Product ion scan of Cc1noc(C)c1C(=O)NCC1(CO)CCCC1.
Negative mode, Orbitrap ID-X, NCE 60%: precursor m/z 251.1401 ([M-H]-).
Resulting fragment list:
Strong [> 30 %]: 41.998 [CNO-],65.998,96.045 [C5H6NO-],97.065 [C6H9O-] | Medium [5–30 %]: 55.018 [C3H3O-],69.034 [C4H5O-],81.021 [C4H3NO-],82.029 [C4H4NO-],123.019 [C5H3N2O2-],138.042 [C6H6N2O2-],139.050 [C6H7N2O2-],151.050 [C7H7N2O2-]
